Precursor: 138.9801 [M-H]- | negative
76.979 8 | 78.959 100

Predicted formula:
C2H5O5P
Any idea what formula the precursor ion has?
C2H4O5P-
Major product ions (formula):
78.959 O3P-; 76.979 CH2O2P-
Which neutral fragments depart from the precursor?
C2H4O2 (acetic acid) to 78.959
What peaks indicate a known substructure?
78.959 = metaphosphate
How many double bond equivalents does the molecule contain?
1
Class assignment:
Organic phosphonic acids and derivatives / Organic phosphonic acids
Q: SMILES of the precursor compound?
O=C(O)CP(=O)(O)O
State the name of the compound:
Phosphonoacetic acid
Instrument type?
Orbitrap ID-X
Energy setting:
NCE 60%
